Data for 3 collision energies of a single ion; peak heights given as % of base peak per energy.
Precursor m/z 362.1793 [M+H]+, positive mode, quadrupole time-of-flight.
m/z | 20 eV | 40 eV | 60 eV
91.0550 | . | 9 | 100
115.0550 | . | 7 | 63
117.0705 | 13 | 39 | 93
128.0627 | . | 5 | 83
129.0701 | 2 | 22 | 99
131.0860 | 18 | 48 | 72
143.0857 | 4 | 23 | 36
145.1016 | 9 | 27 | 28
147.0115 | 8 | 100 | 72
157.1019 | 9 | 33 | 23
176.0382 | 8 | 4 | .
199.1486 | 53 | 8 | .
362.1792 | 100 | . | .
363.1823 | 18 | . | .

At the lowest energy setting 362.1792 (C20H28NO3S+) is the base peak; at the highest, 91.0550 (C7H7+) is.
Q: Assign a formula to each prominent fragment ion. 199.1486 C15H19+; 157.1019 C12H13+; 147.0115 C5H7O3S+; 145.1016 C11H13+; 143.0857 C11H11+; 131.0860 C10H11+; 129.0701 C10H9+; 128.0627 C10H8+
Best-fit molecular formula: C20H27NO3S
Structure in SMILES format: CS(=O)(=O)C1(C(=O)N2CCCC3(CCCCc4ccccc43)C2)CC1
